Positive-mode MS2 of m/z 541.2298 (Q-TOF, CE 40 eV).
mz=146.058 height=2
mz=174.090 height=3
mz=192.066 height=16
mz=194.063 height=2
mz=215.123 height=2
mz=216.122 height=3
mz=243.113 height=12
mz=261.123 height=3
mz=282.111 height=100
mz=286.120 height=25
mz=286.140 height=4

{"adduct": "[2M+Na]+", "formula": "C15H17NO3", "fragments": "282.111 C15H17NNaO3+, 192.066 C10H10NO3+, 174.090 C9H13NNaO+", "smiles": "c1ccc2c(c1)C(C(=O)OCCC(=C)C)CC(=O)N2"}
